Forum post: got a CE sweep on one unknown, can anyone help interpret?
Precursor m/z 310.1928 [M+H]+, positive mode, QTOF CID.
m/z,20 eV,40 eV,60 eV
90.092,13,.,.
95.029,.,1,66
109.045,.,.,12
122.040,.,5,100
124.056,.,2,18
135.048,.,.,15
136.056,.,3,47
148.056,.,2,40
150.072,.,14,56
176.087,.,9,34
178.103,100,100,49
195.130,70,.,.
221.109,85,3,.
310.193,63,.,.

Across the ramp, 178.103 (C11H13FN+) is the base peak at the low end and 122.040 (C7H5FN+) at the high end.
- Which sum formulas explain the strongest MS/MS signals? 221.109 C12H14FN2O+; 195.130 C11H16FN2+; 178.103 C11H13FN+; 176.087 C11H11FN+; 150.072 C9H9FN+; 148.056 C9H7FN+; 136.056 C8H7FN+; 135.048 C8H6FN+
- Molecular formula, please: C16H24FN3O2
- Structural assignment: CCC(CO)NC(=O)NC1CCCN(c2cccc(F)c2)C1
